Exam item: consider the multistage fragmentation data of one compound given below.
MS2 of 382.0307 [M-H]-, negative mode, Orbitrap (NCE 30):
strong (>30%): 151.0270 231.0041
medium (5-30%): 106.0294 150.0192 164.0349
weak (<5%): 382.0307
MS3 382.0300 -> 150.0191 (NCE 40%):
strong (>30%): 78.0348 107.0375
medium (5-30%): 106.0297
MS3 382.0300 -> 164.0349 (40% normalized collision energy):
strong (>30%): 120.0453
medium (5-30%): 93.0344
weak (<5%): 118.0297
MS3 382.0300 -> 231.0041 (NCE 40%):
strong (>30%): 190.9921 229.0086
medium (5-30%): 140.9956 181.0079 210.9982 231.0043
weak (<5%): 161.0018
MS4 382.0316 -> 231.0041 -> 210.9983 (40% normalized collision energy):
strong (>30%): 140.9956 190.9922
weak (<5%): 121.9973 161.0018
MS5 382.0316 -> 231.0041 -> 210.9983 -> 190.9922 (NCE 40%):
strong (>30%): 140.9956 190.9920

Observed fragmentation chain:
C15H7F7NO3- -(C8H3F7)-> C7H4NO3-
C15H7F7NO3- -(C7HF7)-> C8H6NO3-
C15H7F7NO3- -(C7H5NO3)-> C8H2F7- -(FH)-> C8HF6-
FORMULA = C15H8F7NO3
NAME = Nelonemdaz
SMILES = O=C(O)c1cc(NCc2c(F)c(F)c(C(F)(F)F)c(F)c2F)ccc1O
